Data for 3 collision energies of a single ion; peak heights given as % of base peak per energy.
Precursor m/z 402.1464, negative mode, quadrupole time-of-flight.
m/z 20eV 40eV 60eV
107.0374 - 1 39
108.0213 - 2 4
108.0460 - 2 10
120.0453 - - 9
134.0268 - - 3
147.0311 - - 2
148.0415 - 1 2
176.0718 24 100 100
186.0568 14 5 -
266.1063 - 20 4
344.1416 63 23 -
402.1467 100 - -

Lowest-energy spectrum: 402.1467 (C23H20N3O4-) on top. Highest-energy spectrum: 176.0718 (C10H10NO2-) on top.
Adduct: [M-H]-
Fragments: 344.1416 C21H18N3O2-, 266.1063 C16H14N2O2-, 186.0568 C11H8NO2-, 176.0718 C10H10NO2-, 107.0374 C6H5NO-
Formula: C23H21N3O4
Smiles: c1cc(OCC(=O)Nc2ccc(Oc3ccncc3)cc2)ccc1N1CCCC1=O
